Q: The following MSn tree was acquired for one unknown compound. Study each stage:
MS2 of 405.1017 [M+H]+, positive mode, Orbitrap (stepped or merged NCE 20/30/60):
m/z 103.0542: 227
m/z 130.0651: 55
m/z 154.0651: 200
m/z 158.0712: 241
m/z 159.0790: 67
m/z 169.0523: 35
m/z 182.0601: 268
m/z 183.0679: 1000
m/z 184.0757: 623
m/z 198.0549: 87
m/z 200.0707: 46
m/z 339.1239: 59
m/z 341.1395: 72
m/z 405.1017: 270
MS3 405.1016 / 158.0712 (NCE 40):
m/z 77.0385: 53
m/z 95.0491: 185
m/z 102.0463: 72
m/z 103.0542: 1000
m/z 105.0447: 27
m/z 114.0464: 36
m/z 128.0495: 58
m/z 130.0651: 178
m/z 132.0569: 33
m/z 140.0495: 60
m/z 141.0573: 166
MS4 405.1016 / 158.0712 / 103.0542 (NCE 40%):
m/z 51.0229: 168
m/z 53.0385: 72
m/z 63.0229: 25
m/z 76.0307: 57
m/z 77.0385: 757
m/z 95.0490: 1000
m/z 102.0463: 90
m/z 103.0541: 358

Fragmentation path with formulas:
C21H17N4O3S+, minus C12H9NO3S gives C9H8N3+, minus CHN3 gives C8H7+
1. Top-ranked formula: C21H16N4O3S
2. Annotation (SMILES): c1cc(S(=O)(=O)Nc2cc(-c3ccccc3)[nH]n2)c2cccc3c2c1N(C)C3=O
